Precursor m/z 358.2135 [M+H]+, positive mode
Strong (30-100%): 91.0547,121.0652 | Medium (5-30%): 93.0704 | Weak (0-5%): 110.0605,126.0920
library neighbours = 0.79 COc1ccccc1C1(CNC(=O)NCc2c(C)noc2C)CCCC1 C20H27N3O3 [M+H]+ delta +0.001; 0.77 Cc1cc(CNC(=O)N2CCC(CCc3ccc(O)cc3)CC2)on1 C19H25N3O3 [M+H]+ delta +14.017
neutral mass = 357.2052
formula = C20H27N3O3
precursor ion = C20H28N3O3+
fragments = 121.0652 C8H9O+, 110.0605 C6H8NO+, 93.0704 C7H9+, 91.0547 C7H7+
diagnostic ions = 91.0547 = benzyl/tropylium
smiles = CCc1noc(CC)c1CNC(=O)N(Cc1ccccc1OC)C1CC1
instrument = Bruker timsTOF Pro 2
collision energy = 40 eV
ccs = 186.2
